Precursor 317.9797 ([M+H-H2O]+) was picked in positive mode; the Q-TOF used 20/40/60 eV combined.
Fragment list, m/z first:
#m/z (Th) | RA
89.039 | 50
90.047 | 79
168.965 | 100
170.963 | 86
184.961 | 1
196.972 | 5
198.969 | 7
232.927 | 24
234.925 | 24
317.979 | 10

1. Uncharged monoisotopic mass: 334.9827
2. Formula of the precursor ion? C11H13BrNO3S+
3. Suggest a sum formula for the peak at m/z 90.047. C7H6+
4. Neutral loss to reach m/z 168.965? C4H7NO3S
5. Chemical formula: C11H14BrNO4S
6. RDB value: 5
7. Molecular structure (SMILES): Cc1ccc(Br)cc1S(=O)(=O)NCCCC(=O)O
8. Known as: 4-(5-bromo-2-methylbenzenesulfonamido)butanoic acid
